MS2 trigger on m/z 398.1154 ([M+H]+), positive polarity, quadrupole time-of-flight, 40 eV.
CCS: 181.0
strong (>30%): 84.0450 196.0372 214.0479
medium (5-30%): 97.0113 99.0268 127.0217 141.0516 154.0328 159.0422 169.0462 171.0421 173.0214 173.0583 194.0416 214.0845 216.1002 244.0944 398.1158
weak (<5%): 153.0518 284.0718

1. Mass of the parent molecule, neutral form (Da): 397.1072
2. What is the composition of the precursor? C18H19F3N3O2S+
3. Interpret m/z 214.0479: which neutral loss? C8H12N2OS
4. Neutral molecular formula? C18H18F3N3O2S
5. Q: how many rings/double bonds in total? 10
6. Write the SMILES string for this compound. CC1COC(c2cccc(C(F)(F)F)c2)CN1C(=O)c1snnc1C1CC1
7. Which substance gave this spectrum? 4-(4-cyclopropyl-1,2,3-thiadiazole-5-carbonyl)-5-methyl-2-[3-(trifluoromethyl)phenyl]morpholine
